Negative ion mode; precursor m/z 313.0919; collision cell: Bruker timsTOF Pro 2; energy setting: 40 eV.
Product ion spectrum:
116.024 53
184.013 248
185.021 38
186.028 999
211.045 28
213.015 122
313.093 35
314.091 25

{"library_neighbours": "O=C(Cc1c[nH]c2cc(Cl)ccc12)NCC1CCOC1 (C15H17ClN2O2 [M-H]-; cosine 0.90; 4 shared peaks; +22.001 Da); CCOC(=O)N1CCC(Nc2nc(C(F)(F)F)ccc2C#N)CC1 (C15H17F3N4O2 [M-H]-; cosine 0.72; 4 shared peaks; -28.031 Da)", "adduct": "[M-H]-", "formula": "C13H13F3N4O2", "groups": "amide, methoxy, nitrile, pyridine, pyrrolidine, trifluoromethyl", "smiles": "COC1CC(C(N)=O)N(c2nc(C(F)(F)F)ccc2C#N)C1", "name": "(2S,4S)-1-[3-cyano-6-(trifluoromethyl)pyridin-2-yl]-4-methoxypyrrolidine-2-carboxamide"}
